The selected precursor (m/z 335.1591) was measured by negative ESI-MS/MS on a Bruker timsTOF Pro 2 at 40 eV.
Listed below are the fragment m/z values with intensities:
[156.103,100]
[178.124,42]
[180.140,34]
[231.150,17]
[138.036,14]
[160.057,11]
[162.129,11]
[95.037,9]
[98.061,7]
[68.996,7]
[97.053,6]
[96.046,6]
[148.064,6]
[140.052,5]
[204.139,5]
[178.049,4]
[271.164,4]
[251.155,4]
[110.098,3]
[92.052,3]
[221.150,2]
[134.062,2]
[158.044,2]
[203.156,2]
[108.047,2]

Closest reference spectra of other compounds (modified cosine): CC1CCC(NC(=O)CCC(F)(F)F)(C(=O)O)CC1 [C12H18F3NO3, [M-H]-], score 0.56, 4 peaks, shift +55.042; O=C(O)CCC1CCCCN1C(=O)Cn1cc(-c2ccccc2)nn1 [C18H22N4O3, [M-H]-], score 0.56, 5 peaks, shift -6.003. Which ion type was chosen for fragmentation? [M-H]-. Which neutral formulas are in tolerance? C15H23F3N2O3 (+0.9 ppm), C17H27ClF2O2 (-1.2 ppm), C10H24ClF3N6O (+3.4 ppm), C13H23ClF2N6 (+6.8 ppm), C15H29ClN2O2S (+7.6 ppm); 41 CHNOPSFCl formulas within 10 ppm. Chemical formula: C15H23F3N2O3. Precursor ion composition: C15H22F3N2O3-. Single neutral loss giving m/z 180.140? C4H4F3NO2. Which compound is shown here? 2-{N-cyclohexyl-1-[1-(2,2,2-trifluoroethyl)pyrrolidin-3-yl]formamido}acetic acid. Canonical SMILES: FC(F)(F)CN1CCC(C(=O)N(CC(=O)O)C2CCCCC2)C1.
